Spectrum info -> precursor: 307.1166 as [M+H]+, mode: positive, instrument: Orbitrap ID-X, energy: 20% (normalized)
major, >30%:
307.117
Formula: C15H13F3N4
